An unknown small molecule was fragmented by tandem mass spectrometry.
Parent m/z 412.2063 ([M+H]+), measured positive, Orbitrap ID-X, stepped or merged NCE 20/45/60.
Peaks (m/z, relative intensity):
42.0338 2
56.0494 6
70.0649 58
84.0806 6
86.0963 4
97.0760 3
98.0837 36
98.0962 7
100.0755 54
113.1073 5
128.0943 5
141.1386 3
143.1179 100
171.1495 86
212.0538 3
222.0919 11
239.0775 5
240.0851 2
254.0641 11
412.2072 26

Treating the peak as [M+H]+ leaves a neutral of 412.2063 - 1.0073 = 411.1990 Da.
5 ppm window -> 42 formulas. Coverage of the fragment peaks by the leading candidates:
C14H31FN7O2PS +2.1 ppm, 100%
C23H29N3O2S +2.4 ppm, 100%
C13H27F2N9O2S +3.3 ppm, 99%
Tie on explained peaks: C23H29N3O2S vs C14H31FN7O2PS. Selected C23H29N3O2S at +2.4 ppm, RDBE 11.
Given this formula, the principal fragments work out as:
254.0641 C15H12NOS+, loss of C8H18N2O
222.0919 C15H12NO+, loss of C8H18N2OS
171.1495 C9H19N2O+, loss of C14H11NOS
143.1179 C7H15N2O+, loss of C16H15NOS
100.0755 C5H10NO+, loss of C18H20N2OS
98.0837 C5H10N2+, loss of C18H20NO2S
70.0649 C4H8N+, loss of C19H22N2O2S
Proposed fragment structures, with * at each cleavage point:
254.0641 *CN1c2ccccc2Sc2ccc(C(C)=O)cc21
171.1495 *CCCN1CCN(CCO)CC1
143.1179 *CN1CCN(CCO)CC1
Output: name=Acetophenazine; formula=C23H29N3O2S; smiles=CC(=O)c1ccc2c(c1)N(CCCN1CCN(CCO)CC1)c1ccccc1S2
